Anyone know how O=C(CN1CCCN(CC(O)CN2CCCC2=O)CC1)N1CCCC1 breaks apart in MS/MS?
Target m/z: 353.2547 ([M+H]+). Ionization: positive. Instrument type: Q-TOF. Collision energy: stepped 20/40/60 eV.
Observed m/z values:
84.0816	0.08 C5H10N+
98.0606	0.14 C5H8NO+
115.1236	0.05 C6H15N2+
140.0711	0.16 C7H10NO2+
142.0867	0.28 C7H12NO2+
169.1340	0.12 C9H17N2O+
254.1870	0.06 C13H24N3O2+
353.2558	1.00 C18H33N4O3+
